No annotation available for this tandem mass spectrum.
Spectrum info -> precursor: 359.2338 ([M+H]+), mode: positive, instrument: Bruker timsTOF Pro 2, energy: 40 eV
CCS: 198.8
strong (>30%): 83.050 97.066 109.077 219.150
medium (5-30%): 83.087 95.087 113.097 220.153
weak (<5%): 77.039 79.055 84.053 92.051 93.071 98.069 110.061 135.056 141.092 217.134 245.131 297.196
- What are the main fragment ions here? 219.150 C13H19N2O+, 113.097 C7H13O+, 110.061 C6H8NO+, 109.077 C6H9N2+, 97.066 C6H9O+, 95.087 C7H11+, 83.087 C6H11+, 83.050 C5H7O+
- Fragment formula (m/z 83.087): C6H11+
- Loss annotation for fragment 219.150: C8H12O2
- Give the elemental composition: C21H30N2O3
- Compound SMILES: CC(C(=O)Nc1cccc(NC(=O)C2CCCCC2)c1)C1CCOCC1
